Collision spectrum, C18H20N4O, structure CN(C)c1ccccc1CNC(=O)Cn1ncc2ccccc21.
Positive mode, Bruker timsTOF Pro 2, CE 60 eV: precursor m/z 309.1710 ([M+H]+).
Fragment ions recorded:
TALL [over 30%] at m/z 91.054 [C7H7+],118.066 [C8H8N+],134.097 [C9H12N+].
MEDIUM [5 to 30%] at m/z 77.039 [C6H5+],103.055 [C8H7+],104.050 [C7H6N+],106.065 [C7H8N+],107.073 [C7H9N+],131.061 [C8H7N2+].
SHORT [up to 5%] at m/z 65.039,79.054 [C6H7+],93.070 [C7H9+],105.070 [C8H9+],115.055 [C9H7+],117.058 [C8H7N+],132.081 [C9H10N+].
